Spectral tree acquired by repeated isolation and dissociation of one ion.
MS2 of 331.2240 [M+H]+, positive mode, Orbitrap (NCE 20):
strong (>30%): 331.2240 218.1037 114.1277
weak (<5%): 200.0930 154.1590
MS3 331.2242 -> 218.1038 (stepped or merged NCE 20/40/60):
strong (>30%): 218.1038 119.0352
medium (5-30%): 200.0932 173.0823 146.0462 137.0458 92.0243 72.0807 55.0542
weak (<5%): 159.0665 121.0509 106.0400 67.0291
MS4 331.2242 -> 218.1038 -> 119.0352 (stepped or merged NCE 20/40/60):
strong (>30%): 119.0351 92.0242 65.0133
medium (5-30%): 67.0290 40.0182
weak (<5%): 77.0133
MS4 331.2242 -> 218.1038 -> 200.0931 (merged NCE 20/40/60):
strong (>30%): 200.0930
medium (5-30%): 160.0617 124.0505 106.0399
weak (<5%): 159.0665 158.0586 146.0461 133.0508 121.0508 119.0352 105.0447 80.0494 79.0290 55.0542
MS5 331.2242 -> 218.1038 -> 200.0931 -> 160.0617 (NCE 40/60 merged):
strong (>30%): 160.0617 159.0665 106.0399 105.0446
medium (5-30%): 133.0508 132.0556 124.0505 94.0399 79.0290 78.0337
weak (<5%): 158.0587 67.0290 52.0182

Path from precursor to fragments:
C17H27N6O+ -(C7H15N)-> C10H12N5O+ -(C5H9NO)-> C5H3N4+
C17H27N6O+ -(C7H15N)-> C10H12N5O+ -(H2O)-> C10H10N5+ -(C3H4)-> C7H6N5+
formula: C17H26N6O
smiles: CC1CC(C)CN(C(C)(C)CNC(=O)c2ncnc3nc[nH]c23)C1
